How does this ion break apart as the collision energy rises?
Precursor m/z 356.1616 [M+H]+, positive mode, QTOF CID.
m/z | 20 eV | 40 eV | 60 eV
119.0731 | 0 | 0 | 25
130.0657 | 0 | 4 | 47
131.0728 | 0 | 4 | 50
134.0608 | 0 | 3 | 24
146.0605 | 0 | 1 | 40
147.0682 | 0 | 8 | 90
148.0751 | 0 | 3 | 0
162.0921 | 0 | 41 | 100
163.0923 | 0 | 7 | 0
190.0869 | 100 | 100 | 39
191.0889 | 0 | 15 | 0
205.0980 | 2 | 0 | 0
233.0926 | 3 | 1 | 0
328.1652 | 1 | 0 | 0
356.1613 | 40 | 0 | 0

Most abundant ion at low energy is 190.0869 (C11H12NO2+); at high energy it is 162.0921 (C10H12NO+).
Question: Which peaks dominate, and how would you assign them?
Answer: 190.0869 C11H12NO2+; 162.0921 C10H12NO+; 147.0682 C9H9NO+; 146.0605 C9H8NO+; 134.0608 C8H8NO+; 131.0728 C9H9N+; 130.0657 C9H8N+; 119.0731 C8H9N+
Question: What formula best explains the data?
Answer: C19H21N3O4
Question: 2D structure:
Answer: COc1cccc(N2CC(NC(=O)c3noc4c3CCCC4)CC2=O)c1
